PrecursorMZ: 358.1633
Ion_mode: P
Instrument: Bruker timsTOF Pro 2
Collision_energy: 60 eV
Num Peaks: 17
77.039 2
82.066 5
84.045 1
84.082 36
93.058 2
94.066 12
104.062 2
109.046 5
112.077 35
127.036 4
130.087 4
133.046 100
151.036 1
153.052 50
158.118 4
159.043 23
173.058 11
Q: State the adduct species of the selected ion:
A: [M+H]+
Q: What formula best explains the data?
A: C18H22F3NO3
Q: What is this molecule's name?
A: ethyl 1-{3-[3-(trifluoromethyl)phenyl]propanoyl}piperidine-4-carboxylate
Q: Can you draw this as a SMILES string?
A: CCOC(=O)C1CCN(C(=O)CCc2cccc(C(F)(F)F)c2)CC1
